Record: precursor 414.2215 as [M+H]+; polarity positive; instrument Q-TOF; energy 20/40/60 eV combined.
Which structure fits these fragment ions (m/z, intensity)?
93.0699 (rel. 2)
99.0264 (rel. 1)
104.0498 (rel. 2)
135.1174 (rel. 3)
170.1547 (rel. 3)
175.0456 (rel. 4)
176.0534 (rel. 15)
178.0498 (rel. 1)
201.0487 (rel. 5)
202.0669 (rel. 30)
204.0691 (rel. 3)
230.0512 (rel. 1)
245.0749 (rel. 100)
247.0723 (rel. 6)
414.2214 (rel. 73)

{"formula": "C23H31N3O2S", "smiles": "C1(C2CC(O)CN2C(=O)NC(C)c2sc(-c3ccccc3)nc2C)CCCCC1"}
